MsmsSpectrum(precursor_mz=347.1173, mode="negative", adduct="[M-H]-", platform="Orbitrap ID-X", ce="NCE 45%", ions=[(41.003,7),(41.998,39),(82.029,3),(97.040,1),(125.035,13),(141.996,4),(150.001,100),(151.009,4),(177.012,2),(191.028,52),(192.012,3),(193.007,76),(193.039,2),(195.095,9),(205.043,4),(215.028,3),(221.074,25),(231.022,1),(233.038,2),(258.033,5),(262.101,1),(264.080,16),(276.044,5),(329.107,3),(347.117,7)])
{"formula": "C16H20N4O3S", "smiles": "Cc1cc(C(=O)Nc2sc3c(c2C(N)=O)CCN(C(C)C)C3)no1"}
